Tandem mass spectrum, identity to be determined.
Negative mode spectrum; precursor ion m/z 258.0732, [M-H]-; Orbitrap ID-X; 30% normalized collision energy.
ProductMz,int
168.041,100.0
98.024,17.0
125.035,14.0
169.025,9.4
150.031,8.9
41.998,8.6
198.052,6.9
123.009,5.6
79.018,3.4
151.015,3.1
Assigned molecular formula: C9H13N3O6
Name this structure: Pyrazofurin
Deduced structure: NC(=O)c1n[nH]c(C2OC(CO)C(O)C2O)c1O
